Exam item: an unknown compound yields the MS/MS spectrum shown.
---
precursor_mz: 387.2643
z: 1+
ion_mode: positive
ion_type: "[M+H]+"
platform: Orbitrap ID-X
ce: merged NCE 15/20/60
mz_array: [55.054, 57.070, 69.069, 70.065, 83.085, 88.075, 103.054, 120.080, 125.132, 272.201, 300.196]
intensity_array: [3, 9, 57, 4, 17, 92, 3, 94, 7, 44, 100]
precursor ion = C23H35N2O3+
neutral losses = C4H9NO (morpholine) to 300.196
diagnostic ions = 120.080 = phenylalanine immonium; 57.070 = butyl cation
formula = C23H34N2O3
rdbe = 8
smiles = CC(C)C1CCC(C(=O)NC(Cc2ccccc2)C(=O)N2CCOCC2)CC1
